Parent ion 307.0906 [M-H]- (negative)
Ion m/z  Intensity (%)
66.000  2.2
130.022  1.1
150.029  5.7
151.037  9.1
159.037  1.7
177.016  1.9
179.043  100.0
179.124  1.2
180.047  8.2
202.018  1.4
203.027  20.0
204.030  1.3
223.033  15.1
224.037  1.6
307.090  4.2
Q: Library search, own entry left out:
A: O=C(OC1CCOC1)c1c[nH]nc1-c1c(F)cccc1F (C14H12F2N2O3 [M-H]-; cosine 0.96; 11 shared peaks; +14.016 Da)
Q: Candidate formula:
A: C15H14F2N2O3
Q: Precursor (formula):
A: C15H13F2N2O3-
Q: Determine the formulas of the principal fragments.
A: 223.033 C10H5F2N2O2-, 203.027 C10H4FN2O2-, 179.043 C9H5F2N2-
Q: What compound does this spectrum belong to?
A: oxan-4-yl 3-(2,6-difluorophenyl)-1H-pyrazole-4-carboxylate
Q: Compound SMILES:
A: C1COCCC1OC(=O)c1c[nH]nc1-c1c(F)cccc1F
Q: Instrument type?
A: Bruker timsTOF Pro 2
Q: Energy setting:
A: 40 eV
Q: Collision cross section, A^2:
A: 167.4
